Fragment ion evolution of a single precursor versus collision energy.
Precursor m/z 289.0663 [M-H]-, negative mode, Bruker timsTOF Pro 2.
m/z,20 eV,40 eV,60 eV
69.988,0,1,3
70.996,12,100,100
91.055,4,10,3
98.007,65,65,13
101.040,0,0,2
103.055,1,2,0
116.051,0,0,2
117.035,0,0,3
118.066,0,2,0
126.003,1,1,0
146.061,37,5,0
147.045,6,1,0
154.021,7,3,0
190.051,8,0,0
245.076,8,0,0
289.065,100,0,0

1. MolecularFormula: C14H14N2O3S
2. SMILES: Cc1ncsc1C(=O)NC(Cc1ccccc1)C(=O)O
